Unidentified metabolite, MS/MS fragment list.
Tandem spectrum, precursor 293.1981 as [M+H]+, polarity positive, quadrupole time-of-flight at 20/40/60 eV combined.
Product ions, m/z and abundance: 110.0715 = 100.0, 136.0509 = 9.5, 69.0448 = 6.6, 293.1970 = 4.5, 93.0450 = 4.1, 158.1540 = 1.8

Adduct [M+H]+ -> M = 293.1981 - 1.0073 = 292.1908 Da
Mass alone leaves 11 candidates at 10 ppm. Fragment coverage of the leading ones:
C8H24N10S +0.7 ppm, 97%
C13H29N2O3P -2.6 ppm, 97%
C15H24N4O2 +3.1 ppm, 100%
C10H22F2N8 -9.3 ppm, 89%
C15H24N4O2 is favoured by the fragmentation data (+3.1 ppm; RDBE 6).
Assign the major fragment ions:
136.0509 C6H6N3O+, loss of C9H19NO
110.0715 C5H8N3+, loss of C10H17NO2
93.0450 C5H5N2+, loss of C10H20N2O2
69.0448 C3H5N2+, loss of C12H20N2O2
Possible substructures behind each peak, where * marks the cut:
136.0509 *C(=O)Nc1ccnc(C)n1
110.0715 *Nc1ccnc(C)n1
93.0450 *c1ccnc(C)n1
Taken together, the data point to N(CC1CCOC1C(C)(C)C)C(=O)Nc1ccnc(C)n1 (C15H24N4O2).
